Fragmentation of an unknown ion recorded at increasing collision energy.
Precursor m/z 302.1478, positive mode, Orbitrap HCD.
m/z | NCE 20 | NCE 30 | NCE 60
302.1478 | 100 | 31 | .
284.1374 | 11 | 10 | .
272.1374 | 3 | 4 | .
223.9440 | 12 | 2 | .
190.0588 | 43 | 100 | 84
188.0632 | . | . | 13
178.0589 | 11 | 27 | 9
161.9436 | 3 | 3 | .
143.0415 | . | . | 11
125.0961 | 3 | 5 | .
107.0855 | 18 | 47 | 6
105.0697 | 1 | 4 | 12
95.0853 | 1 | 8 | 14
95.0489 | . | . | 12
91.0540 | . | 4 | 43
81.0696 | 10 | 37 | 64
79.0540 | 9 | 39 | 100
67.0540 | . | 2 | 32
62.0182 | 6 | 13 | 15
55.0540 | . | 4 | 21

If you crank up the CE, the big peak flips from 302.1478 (C14H19F3N3O+) to 79.0540 (C6H7+).
- Precursor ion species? [M+H]+
- Peak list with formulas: 284.1374 C14H17F3N3+; 190.0588 C7H7F3N3+; 178.0589 C6H7F3N3+; 143.0415 C6H5F2N2+; 107.0855 C8H11+; 105.0697 C8H9+; 95.0853 C7H11+; 95.0489 C6H7O+
- From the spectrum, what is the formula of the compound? C14H18F3N3O
- Assigned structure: Cc1cc(C(F)(F)F)nc(N2CCCC23CCOCC3)n1
